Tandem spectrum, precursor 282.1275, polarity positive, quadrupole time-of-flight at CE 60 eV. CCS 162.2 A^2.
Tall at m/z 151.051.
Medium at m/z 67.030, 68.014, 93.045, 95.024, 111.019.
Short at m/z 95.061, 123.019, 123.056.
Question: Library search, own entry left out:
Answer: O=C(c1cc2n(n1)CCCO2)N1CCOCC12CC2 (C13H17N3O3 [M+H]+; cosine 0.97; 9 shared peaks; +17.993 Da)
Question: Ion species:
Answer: [M+H]+
Question: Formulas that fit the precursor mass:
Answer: C13H19N3O2S (+1.5 ppm), C18H16FNO (-4.9 ppm), C13H16FN3O3 (+9.4 ppm); 20 CHNOPSFCl formulas within 10 ppm
Question: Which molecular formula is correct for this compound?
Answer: C13H19N3O2S
Question: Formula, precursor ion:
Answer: C13H20N3O2S+
Question: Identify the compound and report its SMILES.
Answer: CC1CN(C(=O)c2cc3n(n2)CCCO3)CC(C)S1
